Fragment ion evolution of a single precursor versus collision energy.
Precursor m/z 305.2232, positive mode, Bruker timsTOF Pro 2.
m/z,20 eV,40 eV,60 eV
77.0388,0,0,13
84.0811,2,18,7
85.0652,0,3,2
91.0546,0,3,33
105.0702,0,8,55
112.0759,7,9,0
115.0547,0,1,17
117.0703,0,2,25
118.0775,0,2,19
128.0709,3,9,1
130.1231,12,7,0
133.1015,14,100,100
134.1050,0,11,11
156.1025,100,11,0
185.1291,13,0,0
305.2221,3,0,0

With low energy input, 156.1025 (C8H14NO2+) is the prominent product ion; with high energy input, 133.1015 (C10H13+) is.
1. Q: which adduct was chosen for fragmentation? [M+H]+
2. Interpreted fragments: 185.1291 C9H17N2O2+; 156.1025 C8H14NO2+; 133.1015 C10H13+; 130.1231 C7H16NO+; 118.0775 C9H10+; 117.0703 C9H9+; 115.0547 C9H7+; 105.0702 C8H9+
3. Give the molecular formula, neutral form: C18H28N2O2
4. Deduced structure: CCOCC1CCN(C(=O)NCc2c(C)cc(C)cc2C)C1
